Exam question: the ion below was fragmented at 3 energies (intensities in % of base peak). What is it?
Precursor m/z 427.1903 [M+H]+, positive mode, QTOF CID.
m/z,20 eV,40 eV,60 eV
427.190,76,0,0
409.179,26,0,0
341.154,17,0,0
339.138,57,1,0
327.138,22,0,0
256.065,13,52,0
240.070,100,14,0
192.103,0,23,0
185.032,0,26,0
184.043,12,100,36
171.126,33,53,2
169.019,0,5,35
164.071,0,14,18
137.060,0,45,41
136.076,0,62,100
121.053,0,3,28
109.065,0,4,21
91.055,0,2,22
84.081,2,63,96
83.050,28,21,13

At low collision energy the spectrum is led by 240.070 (C11H14NO3S+); at high energy, 136.076 (C8H10NO+) takes over.
{"formula": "C20H30N2O6S", "smiles": "CCC(=O)NCc1cc(S(=O)(=O)N2CC(C)(C)OC3(CCOC3)C2)ccc1OC", "name": "N-{[5-({7,7-dimethyl-2,6-dioxa-9-azaspiro[4.5]decan-9-yl}sulfonyl)-2-methoxyphenyl]methyl}propanamide"}
